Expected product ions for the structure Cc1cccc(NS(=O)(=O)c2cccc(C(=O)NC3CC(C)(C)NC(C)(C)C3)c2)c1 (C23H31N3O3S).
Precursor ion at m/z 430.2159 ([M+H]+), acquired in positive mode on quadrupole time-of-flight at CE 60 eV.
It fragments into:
76.0316 = 53 [C6H4+]; 81.0707 = 214 [C6H9+]; 104.0263 = 340; 106.0657 = 57 [C7H8N+]; 107.0737 = 259 [C7H9N+]; 123.1173 = 118 [C9H15+]; 165.0703 = 159; 167.0747 = 215; 170.0610 = 155; 181.0887 = 61; 182.0970 = 107 [C13H12N+]; 184.0763 = 177 [C12H10NO+]; 192.0812 = 96; 195.0687 = 176; 210.0916 = 49; 274.0543 = 999 [C14H12NO3S+]
